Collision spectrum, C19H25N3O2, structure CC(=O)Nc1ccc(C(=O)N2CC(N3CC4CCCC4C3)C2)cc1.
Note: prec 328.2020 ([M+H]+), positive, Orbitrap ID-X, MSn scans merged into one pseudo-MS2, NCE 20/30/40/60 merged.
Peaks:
>30%:
65.038 [C5H5+], 92.049 [C6H6N+], 120.044 [C7H6NO+], 150.128 [C10H16N+], 162.055 [C9H8NO2+], 328.202 [C19H26N3O2+]
5-30%:
41.039 [C3H5+], 67.054 [C5H7+], 68.049 [C4H6N+], 81.070 [C6H9+], 121.028, 166.146 [C10H18N2+]
